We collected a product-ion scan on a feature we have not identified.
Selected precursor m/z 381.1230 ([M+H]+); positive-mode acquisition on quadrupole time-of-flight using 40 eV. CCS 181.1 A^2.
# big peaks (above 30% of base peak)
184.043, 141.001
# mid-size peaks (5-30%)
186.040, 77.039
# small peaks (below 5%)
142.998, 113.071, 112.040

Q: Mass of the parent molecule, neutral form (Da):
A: 380.1154
Q: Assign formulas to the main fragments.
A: 184.043 C8H10NO2S+; 141.001 C6H5O2S+; 77.039 C6H5+
Q: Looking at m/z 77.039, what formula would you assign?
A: C6H5+
Q: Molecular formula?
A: C16H20N4O5S
Q: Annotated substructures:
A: amide; sulfonamide; benzene ring
Q: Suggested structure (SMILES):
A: Cc1cc(NC(=O)CN(C)C(=O)CN(C)S(=O)(=O)c2ccccc2)no1
